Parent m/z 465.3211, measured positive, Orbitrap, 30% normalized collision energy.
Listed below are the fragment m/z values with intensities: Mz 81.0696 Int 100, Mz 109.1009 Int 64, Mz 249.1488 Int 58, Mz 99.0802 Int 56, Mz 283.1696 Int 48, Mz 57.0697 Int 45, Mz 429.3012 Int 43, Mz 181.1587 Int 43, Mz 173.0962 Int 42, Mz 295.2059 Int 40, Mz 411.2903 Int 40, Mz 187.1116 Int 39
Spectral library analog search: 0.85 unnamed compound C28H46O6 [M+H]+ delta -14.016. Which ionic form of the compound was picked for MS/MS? [M+H]+. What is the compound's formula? C27H44O6. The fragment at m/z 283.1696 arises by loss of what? C8H22O4. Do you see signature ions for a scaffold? 57.0697 = butyl cation. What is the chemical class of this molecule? Lipids and lipid-like molecules / Steroids and steroid derivatives. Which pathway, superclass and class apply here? Terpenoids > Steroids > Ecdysteroids. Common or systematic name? Ponasterone A. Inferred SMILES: C1(O)CC2C(=O)C=C3C(CCC4(C)C(C(C)(O)C(O)CCC(C)C)CCC34O)C2(C)CC1O. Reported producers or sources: Taxus cuspidata, Taxus brevifolia and 6 more.
